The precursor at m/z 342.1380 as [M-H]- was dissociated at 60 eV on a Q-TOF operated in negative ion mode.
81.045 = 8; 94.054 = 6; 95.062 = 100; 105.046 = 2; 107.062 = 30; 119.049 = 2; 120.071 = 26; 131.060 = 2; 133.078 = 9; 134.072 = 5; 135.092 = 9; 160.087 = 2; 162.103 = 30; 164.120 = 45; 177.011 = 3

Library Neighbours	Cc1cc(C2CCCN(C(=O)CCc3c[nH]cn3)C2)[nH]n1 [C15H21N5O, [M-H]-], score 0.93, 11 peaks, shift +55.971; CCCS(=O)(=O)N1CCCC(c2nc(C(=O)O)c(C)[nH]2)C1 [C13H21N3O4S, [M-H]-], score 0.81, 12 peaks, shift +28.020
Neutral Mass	343.1451
Candidate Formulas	C19H22ClN3O (+0.4 ppm), C14H27F2NO2S2 (+0.4 ppm), C9H25N7O3S2 (-2.2 ppm), C17H21N5OS (-4.1 ppm), C14H19F6N3 (-8.9 ppm); 50 CHNOPSFCl formulas within 10 ppm
Formula	C19H22ClN3O
Fragments	164.120 C9H14N3-; 162.103 C9H12N3-; 135.092 C8H11N2-; 133.078 C8H9N2-; 107.062 C6H7N2-; 95.062 C5H7N2-; 94.054 C5H6N2-; 81.045 C4H5N2-
Smiles	Cc1cc(C2CCCN(C(=O)C3CC3c3cccc(Cl)c3)C2)n[nH]1
